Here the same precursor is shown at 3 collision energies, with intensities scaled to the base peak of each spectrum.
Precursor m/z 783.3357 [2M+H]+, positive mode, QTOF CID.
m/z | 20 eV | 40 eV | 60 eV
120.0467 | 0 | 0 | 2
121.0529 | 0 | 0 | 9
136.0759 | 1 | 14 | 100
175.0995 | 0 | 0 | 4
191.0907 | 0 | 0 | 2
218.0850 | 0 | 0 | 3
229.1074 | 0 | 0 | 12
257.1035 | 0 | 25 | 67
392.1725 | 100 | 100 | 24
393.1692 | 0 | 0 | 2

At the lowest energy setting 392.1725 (C21H22N5O3+) is the base peak; at the highest, 136.0759 (C8H10NO+) is.
Annotate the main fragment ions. 392.1725 C21H22N5O3+; 257.1035 C13H13N4O2+; 136.0759 C8H10NO+
Composition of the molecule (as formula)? C21H21N5O3
Inferred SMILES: COc1ccccc1N1CC(C(=O)Nc2cnn(Cc3ccncc3)c2)CC1=O
